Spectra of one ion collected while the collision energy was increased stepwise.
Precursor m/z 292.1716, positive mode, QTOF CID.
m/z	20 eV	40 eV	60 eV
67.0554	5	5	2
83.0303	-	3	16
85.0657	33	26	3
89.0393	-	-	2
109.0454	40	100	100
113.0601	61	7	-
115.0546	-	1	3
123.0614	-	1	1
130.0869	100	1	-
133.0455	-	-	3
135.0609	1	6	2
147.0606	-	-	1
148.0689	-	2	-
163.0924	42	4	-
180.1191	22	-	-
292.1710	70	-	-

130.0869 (C6H12NO2+) rules the low-energy spectrum, and 109.0454 (C7H6F+) rules the high-energy one.
- Identify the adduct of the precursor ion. [M+H]+
- Exercise: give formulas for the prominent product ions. 180.1191 C11H15FN+, 163.0924 C11H12F+, 130.0869 C6H12NO2+, 113.0601 C6H9O2+, 109.0454 C7H6F+, 85.0657 C5H9O+
- Which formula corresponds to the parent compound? C17H22FNO2
- Identify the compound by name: N-{1-[(3-fluorophenyl)methyl]cyclobutyl}oxane-4-carboxamide
- Can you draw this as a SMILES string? O=C(NC1(Cc2cccc(F)c2)CCC1)C1CCOCC1
